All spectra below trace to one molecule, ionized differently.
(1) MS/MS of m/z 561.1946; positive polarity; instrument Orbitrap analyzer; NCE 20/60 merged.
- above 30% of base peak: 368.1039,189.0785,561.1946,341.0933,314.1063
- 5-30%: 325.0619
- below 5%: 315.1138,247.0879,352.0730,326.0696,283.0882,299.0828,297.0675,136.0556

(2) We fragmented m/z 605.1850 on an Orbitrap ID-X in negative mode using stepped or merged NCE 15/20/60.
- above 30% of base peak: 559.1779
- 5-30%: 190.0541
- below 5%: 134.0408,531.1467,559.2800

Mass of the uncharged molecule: 560.1873 from 561.1946 as [M+H]+; 560.1868 from 605.1850 as [M+HCOO]-.
Formula	C30H26F2N4O5
Fragments	from the [M+HCOO]- precursor, 559.1779 C30H25F2N4O5-
Class	Anilides
Smiles	CCOc1cn(-c2ccc(F)cc2C)nc1C(=O)Nc1ccc(Oc2ccnc3cc(OC)c(OC)cc23)c(F)c1
